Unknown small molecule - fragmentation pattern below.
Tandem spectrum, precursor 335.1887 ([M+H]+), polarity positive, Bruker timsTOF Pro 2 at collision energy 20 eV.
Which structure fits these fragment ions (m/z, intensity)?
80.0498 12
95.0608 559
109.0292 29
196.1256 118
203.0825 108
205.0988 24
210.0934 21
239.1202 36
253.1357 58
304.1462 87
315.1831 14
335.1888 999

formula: C17H23FN4O2
smiles: Cc1occc1C(=O)N(C)CC1CC(F)CN1Cc1ccnn1C
